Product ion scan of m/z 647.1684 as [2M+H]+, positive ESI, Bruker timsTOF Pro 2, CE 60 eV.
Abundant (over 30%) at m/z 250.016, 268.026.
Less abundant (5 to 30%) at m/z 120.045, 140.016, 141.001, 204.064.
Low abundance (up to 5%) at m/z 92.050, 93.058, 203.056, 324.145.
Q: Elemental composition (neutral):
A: C13H16F3NO3S
Q: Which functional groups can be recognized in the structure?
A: amide, sulfone, benzene ring, trifluoromethyl
Q: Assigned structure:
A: C(=O)(CC(F)(F)F)Nc1ccc(S(=O)(=O)C(C)(C)C)cc1
